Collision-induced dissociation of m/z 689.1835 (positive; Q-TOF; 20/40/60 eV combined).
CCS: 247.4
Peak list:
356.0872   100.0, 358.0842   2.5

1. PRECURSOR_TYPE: [2M+Na]+
2. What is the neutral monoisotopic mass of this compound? 333.0970
3. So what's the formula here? C16H19N3OS2
4. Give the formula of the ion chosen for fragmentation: C32H38N6NaO2S4+
